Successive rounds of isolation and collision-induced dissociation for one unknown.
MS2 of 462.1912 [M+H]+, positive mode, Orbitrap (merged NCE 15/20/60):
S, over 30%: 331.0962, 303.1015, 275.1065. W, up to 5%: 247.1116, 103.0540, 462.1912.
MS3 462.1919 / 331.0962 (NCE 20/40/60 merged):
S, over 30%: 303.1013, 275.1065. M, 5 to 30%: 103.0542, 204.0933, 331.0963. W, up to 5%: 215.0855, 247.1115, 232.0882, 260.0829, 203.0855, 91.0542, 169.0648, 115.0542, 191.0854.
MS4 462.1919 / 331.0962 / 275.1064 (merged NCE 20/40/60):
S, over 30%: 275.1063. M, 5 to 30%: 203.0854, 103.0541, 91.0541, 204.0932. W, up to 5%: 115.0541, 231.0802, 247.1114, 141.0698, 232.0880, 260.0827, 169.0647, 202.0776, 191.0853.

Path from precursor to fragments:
C27H28NO6+, minus C6H13NO2 gives C21H15O4+, minus C2O2 gives C19H15O2+
Chemical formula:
C27H27NO6
Proposed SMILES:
Cc1oc2cc3oc(=O)c(CC(=O)NC(CC(C)C)C(=O)O)c(C)c3cc2c1-c1ccccc1
Proposed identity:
EiM07-29288
